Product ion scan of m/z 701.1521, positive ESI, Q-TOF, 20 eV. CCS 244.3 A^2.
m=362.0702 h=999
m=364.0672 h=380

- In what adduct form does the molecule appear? [2M+Na]+
- Which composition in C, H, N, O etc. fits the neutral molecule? C15H18ClN3O2S
- Precursor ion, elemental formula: C30H36Cl2N6NaO4S2+
